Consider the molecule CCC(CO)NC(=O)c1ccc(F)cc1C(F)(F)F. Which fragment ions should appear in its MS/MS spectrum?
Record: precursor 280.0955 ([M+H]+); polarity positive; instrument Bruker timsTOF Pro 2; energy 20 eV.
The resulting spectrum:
(188.0329 4), (191.0123 100) = C8H3F4O+, (262.0861 12) = C12H12F4NO+, (263.0699 3) = C12H11F4O2+, (280.0963 13) = C12H14F4NO2+
